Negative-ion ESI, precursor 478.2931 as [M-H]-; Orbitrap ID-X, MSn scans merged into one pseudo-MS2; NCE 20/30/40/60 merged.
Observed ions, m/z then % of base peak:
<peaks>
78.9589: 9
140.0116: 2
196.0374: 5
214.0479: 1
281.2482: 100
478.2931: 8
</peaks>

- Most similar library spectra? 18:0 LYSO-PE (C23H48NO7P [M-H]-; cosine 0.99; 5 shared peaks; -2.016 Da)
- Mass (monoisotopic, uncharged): 479.3012
- Molecular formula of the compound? C23H46NO7P
- What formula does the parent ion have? C23H45NO7P-
- Main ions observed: 281.2482 C18H33O2-; 196.0374 C5H11NO5P-; 78.9589 O3P-
- From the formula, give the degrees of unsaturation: 2
- Structure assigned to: LPE 18:1
- Deduced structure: CCCCCCCCC=CCCCCCCCC(=O)OCC(O)COP(=O)(O)OCCN
